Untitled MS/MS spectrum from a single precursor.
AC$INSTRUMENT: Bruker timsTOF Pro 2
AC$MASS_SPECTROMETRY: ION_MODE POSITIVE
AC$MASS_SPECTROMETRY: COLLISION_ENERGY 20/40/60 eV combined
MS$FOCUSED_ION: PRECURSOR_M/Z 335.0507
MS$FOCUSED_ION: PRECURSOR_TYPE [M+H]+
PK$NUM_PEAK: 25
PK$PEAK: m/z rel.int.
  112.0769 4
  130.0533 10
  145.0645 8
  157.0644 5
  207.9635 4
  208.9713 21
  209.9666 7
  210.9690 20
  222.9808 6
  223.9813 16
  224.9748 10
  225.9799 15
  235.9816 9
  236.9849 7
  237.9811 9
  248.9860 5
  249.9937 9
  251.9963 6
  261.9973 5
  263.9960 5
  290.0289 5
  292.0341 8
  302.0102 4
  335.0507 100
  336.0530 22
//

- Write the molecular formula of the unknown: C14H15BrN4O
- Assigned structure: NC(=O)C1CCCN(c2ccnc3cc(Br)cnc23)C1
- What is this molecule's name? 1-(7-bromo-1,5-naphthyridin-4-yl)piperidine-3-carboxamide
